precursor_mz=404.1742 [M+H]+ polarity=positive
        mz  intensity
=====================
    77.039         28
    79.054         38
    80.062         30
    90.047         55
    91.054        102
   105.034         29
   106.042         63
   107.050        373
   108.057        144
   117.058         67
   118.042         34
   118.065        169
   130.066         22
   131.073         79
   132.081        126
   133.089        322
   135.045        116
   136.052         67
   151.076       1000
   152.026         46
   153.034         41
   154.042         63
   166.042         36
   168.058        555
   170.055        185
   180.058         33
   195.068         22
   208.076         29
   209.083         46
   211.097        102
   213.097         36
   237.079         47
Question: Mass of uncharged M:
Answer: 403.1663
Question: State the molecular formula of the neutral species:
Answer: C21H26ClN3O3
Question: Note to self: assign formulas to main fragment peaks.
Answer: 168.058 C9H11ClN+; 151.076 C9H11O2+; 107.050 C7H7O+
Question: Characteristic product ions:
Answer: 107.050 = hydroxybenzyl; 91.054 = benzyl/tropylium
Question: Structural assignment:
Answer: COc1ccc(CNC(=O)N2CCN(c3cc(Cl)ccc3C)CC2)cc1OC
Question: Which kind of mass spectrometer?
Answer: Bruker timsTOF Pro 2
Question: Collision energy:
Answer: 60 eV
Question: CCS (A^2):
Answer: 193.8
